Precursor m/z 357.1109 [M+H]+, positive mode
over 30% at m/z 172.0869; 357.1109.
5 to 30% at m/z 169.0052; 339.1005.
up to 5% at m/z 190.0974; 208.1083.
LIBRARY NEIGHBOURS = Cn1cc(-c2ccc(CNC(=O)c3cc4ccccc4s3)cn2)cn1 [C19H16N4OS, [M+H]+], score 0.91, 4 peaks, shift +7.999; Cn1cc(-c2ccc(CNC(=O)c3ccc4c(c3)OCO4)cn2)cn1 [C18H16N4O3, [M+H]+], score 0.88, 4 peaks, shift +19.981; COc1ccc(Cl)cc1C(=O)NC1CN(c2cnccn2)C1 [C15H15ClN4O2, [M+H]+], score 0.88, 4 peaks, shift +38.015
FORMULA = C18H17ClN4O2
NEUTRAL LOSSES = H2O (water) to 339.1005
SMILES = COc1cc(Cl)cc(C(=O)NCCc2nc(-c3ccccc3)n[nH]2)c1
INSTRUMENT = Orbitrap ID-X
COLLISION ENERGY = NCE 20%
